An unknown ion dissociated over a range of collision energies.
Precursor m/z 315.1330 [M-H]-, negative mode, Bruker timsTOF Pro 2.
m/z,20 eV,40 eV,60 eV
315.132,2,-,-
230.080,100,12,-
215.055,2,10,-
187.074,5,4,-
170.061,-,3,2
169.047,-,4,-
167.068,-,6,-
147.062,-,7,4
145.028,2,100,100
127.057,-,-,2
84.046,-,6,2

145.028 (C7H4F3-) becomes the base peak at high energy, while 230.080 (C11H11F3NO-) holds that role at low energy.
1. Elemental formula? C15H19F3N2O2
2. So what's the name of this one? 2-acetamido-N-propyl-2-[3-(trifluoromethyl)phenyl]propanamide
3. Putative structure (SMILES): CCCNC(=O)C(C)(NC(C)=O)c1cccc(C(F)(F)F)c1
